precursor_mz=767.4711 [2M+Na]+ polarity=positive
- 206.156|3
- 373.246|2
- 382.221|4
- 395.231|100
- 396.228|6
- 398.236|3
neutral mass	372.2413
formula	C22H32N2O3
fragments	395.231 C22H32N2NaO3+
rdbe	8
groups	amide; benzene ring; piperidine
smiles	CC(=O)NC1(C(=O)N2CCC(OCCc3ccccc3)CC2)CCCCC1
name	N-{1-[4-(2-phenylethoxy)piperidine-1-carbonyl]cyclohexyl}acetamide
instrument	Bruker timsTOF Pro 2
collision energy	20/40/60 eV combined
ccs	272.9
